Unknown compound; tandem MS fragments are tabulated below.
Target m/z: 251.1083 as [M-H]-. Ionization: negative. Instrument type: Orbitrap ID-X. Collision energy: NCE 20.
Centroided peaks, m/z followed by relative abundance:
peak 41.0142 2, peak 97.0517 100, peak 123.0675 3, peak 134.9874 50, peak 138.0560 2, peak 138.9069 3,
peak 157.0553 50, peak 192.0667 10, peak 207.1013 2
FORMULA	C10H16N6S
CLASS	Imidazoles
SMILES	CN=C(NC#N)NCCSCc1nc[nH]c1C
NAME	cimetidine
